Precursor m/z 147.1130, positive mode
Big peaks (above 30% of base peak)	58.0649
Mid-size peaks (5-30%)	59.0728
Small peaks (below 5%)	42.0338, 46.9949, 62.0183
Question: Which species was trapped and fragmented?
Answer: [M]+
Question: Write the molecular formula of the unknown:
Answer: C6H15N2O2+
Question: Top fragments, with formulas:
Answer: 59.0728 C3H9N+; 58.0649 C3H8N+
Question: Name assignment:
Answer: Mildronate
Question: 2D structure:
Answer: C[N+](C)(C)NCCC(=O)O
Question: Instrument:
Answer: Orbitrap ID-X
Question: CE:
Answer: 60% (normalized)
